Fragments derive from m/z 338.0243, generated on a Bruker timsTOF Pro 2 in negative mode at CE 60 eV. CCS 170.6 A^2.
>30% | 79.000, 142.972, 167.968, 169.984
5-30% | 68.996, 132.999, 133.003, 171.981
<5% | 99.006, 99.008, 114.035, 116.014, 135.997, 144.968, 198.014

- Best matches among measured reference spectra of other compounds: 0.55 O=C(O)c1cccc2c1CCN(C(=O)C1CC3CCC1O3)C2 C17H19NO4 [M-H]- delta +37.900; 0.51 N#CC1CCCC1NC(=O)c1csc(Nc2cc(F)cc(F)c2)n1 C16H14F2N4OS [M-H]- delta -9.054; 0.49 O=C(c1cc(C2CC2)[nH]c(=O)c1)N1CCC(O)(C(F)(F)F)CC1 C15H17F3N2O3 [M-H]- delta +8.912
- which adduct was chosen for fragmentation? [M-H]-
- Possible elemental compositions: C8H19ClNO7PS (+2.2 ppm), C13H13ClF3NO2S (+2.4 ppm), C15H14ClNO4S (-4.8 ppm); 106 CHNOPSFCl formulas within 10 ppm
- Anyone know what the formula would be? C13H13ClF3NO2S
- How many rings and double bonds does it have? 6
- Identified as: N-(6-chloro-3,4-dihydro-2H-1-benzothiopyran-4-yl)-2-(2,2,2-trifluoroethoxy)acetamide
- Canonical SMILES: O=C(COCC(F)(F)F)NC1CCSc2ccc(Cl)cc21
